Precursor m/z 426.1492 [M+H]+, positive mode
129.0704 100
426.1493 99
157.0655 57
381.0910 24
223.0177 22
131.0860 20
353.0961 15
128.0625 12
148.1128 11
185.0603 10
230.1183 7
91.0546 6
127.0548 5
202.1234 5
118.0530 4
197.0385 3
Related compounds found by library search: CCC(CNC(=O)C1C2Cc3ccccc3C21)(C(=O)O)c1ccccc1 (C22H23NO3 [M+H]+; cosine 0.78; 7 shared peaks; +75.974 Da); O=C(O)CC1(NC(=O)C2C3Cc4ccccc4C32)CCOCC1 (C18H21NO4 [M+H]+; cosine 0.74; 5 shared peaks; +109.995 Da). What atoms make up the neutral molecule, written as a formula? C22H23N3O4S. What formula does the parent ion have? C22H24N3O4S+. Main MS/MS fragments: 381.0910 C20H17N2O4S+; 353.0961 C19H17N2O3S+; 157.0655 C11H9O+; 131.0860 C10H11+; 129.0704 C10H9+. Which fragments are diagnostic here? 91.0546 = benzyl/tropylium. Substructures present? lactam, sulfone, benzene ring. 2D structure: CCN1C(=O)CC(c2nc(-c3ccc(S(C)(=O)=O)cc3)no2)C1c1cccc(C)c1. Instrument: Bruker timsTOF Pro 2. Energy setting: 20/40/60 eV combined. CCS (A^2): 216.8.
